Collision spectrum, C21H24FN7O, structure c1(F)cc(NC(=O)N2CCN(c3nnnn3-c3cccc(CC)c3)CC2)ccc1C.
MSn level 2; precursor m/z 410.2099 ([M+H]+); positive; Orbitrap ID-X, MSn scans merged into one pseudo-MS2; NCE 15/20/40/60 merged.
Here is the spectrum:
ProductMz:
56.0494 68.0493 69.0572 70.0650 83.0602 85.0759 120.0807 147.0916 162.1025 173.0948 188.1182 231.1606 236.1196 257.1397 259.1669 410.2100
Relative intensity:
16 9 5 10 17 23 6 6 11 6 21 100 9 31 24 12
annotation:
[C3H6N+] [C4H6N+] [C4H7N+] [C4H8N+] [C4H7N2+] [C4H9N2+] - [C9H11N2+] - - [C11H14N3+] - [C12H15FN3O+] - [C13H19N6+] [C21H25FN7O+]
